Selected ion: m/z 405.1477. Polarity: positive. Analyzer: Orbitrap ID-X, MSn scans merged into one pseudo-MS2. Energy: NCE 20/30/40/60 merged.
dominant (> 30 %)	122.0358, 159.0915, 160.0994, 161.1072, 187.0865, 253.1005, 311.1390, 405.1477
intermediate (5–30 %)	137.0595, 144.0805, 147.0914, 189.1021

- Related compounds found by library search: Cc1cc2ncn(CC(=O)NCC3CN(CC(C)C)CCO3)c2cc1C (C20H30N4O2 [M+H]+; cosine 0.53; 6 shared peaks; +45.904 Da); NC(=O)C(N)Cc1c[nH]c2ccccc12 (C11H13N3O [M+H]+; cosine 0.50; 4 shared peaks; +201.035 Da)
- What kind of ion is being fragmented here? [M+H]+
- MONOISOTOPIC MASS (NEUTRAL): 404.1406
- what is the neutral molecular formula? C20H24N2O5S
- Interpreted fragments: 311.1390 C18H19N2O3+; 253.1005 C12H17N2O2S+; 189.1021 C11H13N2O+; 187.0865 C11H11N2O+; 161.1072 C10H13N2+; 160.0994 C10H12N2+; 159.0915 C10H11N2+; 122.0358 C7H6O2+
- Total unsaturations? 10
- Predicted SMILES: O(C)c1ccccc1OCC(=O)Nc1ccc2c(c1)CCCN2S(=O)(=O)CC
